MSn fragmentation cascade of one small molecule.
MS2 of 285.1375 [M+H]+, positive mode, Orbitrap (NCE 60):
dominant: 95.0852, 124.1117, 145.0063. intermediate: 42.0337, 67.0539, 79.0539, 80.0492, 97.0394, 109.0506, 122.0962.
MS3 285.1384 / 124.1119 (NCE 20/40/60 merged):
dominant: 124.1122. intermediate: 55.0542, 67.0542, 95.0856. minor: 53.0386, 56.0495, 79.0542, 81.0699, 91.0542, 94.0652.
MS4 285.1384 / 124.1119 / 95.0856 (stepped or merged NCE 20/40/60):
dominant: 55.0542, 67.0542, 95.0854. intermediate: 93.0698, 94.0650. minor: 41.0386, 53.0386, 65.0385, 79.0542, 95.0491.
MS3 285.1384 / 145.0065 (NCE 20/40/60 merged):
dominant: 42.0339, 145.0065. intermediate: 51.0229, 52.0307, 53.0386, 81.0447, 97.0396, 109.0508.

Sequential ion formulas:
C12H21N4O2S+, minus C4H7N3O2S gives C8H14N+, minus CH3N gives C7H11+
C12H21N4O2S+, minus C8H16N2 gives C4H5N2O2S+
Q: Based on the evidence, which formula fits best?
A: C12H20N4O2S
Q: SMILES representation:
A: Cc1[nH]ncc1S(=O)(=O)N1CC2CCCC(N)C2C1
